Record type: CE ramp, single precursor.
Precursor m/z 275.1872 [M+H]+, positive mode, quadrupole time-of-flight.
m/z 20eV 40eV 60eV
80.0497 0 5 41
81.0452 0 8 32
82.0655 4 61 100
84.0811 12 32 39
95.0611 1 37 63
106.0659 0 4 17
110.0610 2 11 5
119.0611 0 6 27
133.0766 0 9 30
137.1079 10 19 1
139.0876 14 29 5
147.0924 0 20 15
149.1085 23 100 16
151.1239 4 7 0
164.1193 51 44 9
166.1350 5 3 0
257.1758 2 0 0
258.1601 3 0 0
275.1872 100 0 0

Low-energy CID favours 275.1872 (C15H23N4O+), whereas high-energy CID favours 82.0655 (C5H8N+).
formula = C15H22N4O
smiles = CC1(C)Cc2[nH]ncc2CN(C(=O)C23CC2CCN3)C1
